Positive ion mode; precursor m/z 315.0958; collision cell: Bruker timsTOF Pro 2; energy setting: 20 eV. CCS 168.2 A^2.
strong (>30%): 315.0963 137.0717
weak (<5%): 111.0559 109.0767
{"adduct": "[M+H]+", "candidate_formulas": "C14H13F3N2O3 (+2.2 ppm), C22H15Cl (+7.3 ppm), C11H17F3N2O3S (-8.5 ppm); 64 CHNOPSFCl formulas within 10 ppm", "formula": "C14H13F3N2O3", "name": "5-methyl-2-{2-[4-(trifluoromethoxy)phenoxy]ethyl}-2,3-dihydropyridazin-3-one", "smiles": "Cc1cnn(CCOc2ccc(OC(F)(F)F)cc2)c(=O)c1"}
